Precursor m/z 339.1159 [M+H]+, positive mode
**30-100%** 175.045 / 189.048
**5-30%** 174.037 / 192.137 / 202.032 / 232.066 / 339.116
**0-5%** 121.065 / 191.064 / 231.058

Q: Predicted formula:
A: C19H18N2O2S
Q: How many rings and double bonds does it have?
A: 12
Q: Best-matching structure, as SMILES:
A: Cc1ccccc1OCC(=O)NCc1cncc(-c2ccsc2)c1
Q: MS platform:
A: Orbitrap ID-X
Q: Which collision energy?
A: 45% (normalized)
